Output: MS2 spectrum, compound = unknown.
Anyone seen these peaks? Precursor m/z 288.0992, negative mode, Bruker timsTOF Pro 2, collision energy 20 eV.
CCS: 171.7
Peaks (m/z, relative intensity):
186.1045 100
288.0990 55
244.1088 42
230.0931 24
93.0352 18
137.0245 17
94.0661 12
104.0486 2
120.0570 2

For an [M-H]- ion, the uncharged species has mass 288.0992 + 1.0073 = 289.1065 Da.
31 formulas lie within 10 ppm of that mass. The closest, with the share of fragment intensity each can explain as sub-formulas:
C14H15N3O4 +0.8 ppm, 100%
C11H16FN3O5 -3.2 ppm, 100%
C8H16N7O3P +4.3 ppm, 100%
C12H20NO5P -5.0 ppm, 100%
C13H20ClNO4 -5.6 ppm, 100%
Equal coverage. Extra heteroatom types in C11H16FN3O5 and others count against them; C14H15N3O4 stands (+0.8 ppm, RDBE 9).
Identify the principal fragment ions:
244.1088 C13H14N3O2-, loss of carbon dioxide (CO2)
230.0931 C12H12N3O2-, loss of C2H2O2
186.1045 C11H12N3-, loss of C3H2O4
137.0245 C7H5O3-, loss of C7H9N3O
93.0352 C6H5O-, loss of C8H9N3O3
Candidate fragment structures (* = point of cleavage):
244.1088 *c1cccc(OCC(=O)Nc2c(C)n[nH]c2C)c1
137.0245 *Oc1cccc(C(=O)O)c1
93.0352 *Oc1cccc(*)c1
Spectrum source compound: OC(=O)c1cccc(OCC(=O)Nc2c(C)n[nH]c2C)c1, C14H15N3O4.
